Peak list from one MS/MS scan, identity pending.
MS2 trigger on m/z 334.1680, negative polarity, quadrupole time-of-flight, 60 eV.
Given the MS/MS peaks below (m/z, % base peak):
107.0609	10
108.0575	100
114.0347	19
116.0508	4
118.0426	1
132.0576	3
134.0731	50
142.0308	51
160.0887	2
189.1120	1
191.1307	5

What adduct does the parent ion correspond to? [M-H]-. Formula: C19H21N5O. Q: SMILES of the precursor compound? Cc1ccc(NC2CCN(C(=O)Cc3ccc(C#N)cc3)CC2)nn1.
